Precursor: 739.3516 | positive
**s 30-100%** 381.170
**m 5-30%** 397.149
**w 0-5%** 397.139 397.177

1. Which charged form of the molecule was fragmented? [2M+Na]+
2. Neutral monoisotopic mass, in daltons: 358.1805
3. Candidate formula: C19H23FN4O2
4. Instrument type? Bruker timsTOF Pro 2
5. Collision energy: 20 eV
6. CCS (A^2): 268.9
